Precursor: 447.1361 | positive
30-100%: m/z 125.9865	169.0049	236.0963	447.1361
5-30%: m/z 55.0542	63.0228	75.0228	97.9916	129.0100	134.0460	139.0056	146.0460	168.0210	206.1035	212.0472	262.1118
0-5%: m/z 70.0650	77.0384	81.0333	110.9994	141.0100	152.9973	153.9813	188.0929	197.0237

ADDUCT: [M+H]+
FORMULA: C20H23ClN6O2S
DIAGNOSTIC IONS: 70.0650 = pyrrolinium (proline/pyrrolidine immonium)
GROUPS: amide; methoxy; thioether; benzene ring; pyrrolidine; pyrazole; pyrimidine
SMILES: COc1ccc(Cl)cc1C(=O)NCCn1ncc2c(N3CCCC3)nc(SC)nc21
INSTRUMENT: Orbitrap ID-X, MSn scans merged into one pseudo-MS2
COLLISION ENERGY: NCE 20/40/45/60 merged
